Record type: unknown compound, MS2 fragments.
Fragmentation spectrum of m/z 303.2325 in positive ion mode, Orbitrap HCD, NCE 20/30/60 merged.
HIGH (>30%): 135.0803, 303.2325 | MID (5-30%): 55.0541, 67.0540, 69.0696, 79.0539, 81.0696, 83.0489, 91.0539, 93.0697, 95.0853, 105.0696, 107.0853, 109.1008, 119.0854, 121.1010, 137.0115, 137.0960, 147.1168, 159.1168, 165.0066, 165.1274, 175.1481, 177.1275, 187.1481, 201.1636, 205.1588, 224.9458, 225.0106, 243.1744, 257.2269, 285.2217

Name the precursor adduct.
[M+H-H2O]+
Composition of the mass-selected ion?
C20H31O2+
Fragment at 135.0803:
C9H11O+
Detected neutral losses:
H2O (water) to 285.2217
Determine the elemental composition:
C20H32O3
Compound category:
Diterpenoids
Structure, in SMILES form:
CC1=CC(=O)CC2C1(C)CCC(C)C2(C)CCC(C)CC(=O)O
Structure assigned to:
DITERPENE DERIV 329
